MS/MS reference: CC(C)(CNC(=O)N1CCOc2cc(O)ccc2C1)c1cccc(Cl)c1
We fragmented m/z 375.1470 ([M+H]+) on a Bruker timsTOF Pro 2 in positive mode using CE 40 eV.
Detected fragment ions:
# strong (30-100%)
123.045; 137.061; 149.061; 166.087
# medium (5-30%)
87.056; 121.065; 125.016; 253.111
